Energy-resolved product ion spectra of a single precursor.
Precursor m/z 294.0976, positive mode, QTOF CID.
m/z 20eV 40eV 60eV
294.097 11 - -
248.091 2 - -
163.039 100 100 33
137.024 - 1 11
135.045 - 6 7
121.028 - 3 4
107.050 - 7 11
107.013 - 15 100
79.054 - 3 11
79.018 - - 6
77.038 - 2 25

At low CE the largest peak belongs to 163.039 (C9H7O3+); by high CE, 107.013 (C6H3O2+) is largest.
1. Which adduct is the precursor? [M+H]+
2. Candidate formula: C14H15NO6
3. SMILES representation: O=C(O)C1CN(C(=O)c2cccc3c2OCCO3)CCO1
